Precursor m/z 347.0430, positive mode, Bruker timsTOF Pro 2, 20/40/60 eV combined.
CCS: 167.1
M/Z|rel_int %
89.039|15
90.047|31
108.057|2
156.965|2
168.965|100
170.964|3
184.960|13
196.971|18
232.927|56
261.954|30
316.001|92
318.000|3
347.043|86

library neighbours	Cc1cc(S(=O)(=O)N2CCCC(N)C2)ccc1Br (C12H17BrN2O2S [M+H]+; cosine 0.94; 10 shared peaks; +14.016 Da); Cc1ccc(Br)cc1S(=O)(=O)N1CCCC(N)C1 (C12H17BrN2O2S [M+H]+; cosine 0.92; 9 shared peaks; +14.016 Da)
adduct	[M+H]+
neutral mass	346.0351
formula	C13H19BrN2O2S
rdbe	5
smiles	CNC1CCCN(S(=O)(=O)c2ccc(C)cc2Br)C1
